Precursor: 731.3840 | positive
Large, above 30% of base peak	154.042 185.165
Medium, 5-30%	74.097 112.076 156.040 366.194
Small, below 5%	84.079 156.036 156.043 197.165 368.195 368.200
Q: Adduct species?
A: [2M+H]+
Q: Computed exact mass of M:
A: 365.1870
Q: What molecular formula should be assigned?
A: C19H28ClN3O2
Q: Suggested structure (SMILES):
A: Cc1ccc(Cl)c(NCC(=O)N2CCC(C(=O)N(C)C(C)C)CC2)c1
Q: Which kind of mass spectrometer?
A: Bruker timsTOF Pro 2
Q: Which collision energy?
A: 60 eV
Q: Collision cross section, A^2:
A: 271.1
